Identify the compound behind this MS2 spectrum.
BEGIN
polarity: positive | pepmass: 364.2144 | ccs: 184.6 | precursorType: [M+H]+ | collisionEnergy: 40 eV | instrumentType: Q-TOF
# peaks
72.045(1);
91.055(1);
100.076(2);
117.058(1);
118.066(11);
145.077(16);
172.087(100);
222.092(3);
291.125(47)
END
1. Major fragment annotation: 291.125 C17H15N4O+, 172.087 C10H10N3+, 145.077 C9H9N2+
2. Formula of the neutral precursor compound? C21H25N5O
3. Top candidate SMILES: CCN(CC)C(=O)c1ccc(NCc2ccc(-n3cncn3)c(C)c2)cc1
